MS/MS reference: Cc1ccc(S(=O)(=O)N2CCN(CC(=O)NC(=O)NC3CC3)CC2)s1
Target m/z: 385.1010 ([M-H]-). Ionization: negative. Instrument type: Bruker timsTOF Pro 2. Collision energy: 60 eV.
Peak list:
mz,intensity
77.9655,29
97.0126,100
142.0985,83
160.9730,38
175.9841,60
176.9915,4
